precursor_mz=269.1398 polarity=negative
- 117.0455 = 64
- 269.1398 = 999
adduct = [M-H]-
formula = C15H18N4O
precursor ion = C15H17N4O-
fragments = 117.0455 C7H5N2-
class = Organoheterocyclic compounds / Benzopyrazoles
smiles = O=C(NC1CN2CCC1CC2)c1n[nH]c2ccccc12
name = Facinicline
instrument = Orbitrap ID-X
collision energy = NCE 20
